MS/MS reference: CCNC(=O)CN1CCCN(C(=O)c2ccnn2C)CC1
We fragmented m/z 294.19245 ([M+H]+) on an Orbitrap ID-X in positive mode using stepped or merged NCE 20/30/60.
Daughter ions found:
294.19230	50	C14H24N5O2+
221.13960	61	C11H17N4O+
178.09736	80	C9H12N3O+
166.09738	20	C8H12N3O+
141.10200	2	C7H13N2O+
127.04989	2
113.10715	25	C6H13N2+
109.03932	100	C5H5N2O+
70.06482	3	C4H8N+
68.04916	2	C4H6N+
58.06494	4	C3H8N+
54.03358	2	C3H4N+
